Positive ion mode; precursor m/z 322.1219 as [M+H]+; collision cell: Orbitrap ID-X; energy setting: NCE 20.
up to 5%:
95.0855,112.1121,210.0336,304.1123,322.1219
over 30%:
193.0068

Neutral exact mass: 321.1147. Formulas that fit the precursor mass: C15H19N3O3S (-0.3 ppm), C10H20ClN7OS (+2.4 ppm), C9H20N7O2PS (+2.9 ppm), C10H22F3N3OS2 (-3.2 ppm); 26 CHNOPSFCl formulas within 5 ppm. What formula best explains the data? C15H19N3O3S. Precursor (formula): C15H20N3O3S+. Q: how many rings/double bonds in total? 8. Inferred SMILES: O=C(Cn1cnc2sccc2c1=O)NCC1(O)CCCCC1.
